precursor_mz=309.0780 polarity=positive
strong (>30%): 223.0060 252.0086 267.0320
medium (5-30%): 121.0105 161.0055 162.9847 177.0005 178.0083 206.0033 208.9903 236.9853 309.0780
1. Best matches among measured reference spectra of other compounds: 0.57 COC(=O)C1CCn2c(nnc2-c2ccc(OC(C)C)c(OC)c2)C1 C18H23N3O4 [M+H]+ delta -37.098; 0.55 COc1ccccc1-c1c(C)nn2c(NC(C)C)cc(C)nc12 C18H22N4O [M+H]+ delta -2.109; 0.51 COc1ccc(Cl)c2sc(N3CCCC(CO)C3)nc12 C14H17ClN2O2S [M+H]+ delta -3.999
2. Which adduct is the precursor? [M+H]+
3. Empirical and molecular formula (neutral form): C15H16O5S
4. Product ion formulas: 267.0320 C12H11O5S+, 252.0086 C11H8O5S+, 223.0060 C10H7O4S+, 206.0033 C10H6O3S+, 178.0083 C9H6O2S+, 177.0005 C9H5O2S+, 161.0055 C9H5OS+
5. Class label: Organoheterocyclic compounds > Isothiochromenes
6. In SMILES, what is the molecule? COc1ccc2cc(C(=O)OC(C)C)sc(=O)c2c1OC
7. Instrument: Orbitrap ID-X, MSn scans merged into one pseudo-MS2
8. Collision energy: merged NCE 20/30/40/60
